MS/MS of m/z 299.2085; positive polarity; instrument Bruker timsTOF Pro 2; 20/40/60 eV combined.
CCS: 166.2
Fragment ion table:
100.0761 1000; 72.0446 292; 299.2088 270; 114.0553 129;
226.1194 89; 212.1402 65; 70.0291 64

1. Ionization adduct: [M+H]+
2. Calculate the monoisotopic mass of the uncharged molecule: 298.2005
3. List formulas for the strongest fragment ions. 114.0553 C5H8NO2+; 100.0761 C5H10NO+; 72.0446 C3H6NO+
4. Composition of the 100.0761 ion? C5H10NO+
5. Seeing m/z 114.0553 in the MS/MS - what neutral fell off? C9H19N3O
6. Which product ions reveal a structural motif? 100.0761 = methylene-morpholinium
7. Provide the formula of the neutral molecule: C14H26N4O3
8. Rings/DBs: 4
9. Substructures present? urea, piperazine, morpholine
10. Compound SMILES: CCN(CC)C(=O)N1CCN(C(=O)N2CCOCC2)CC1
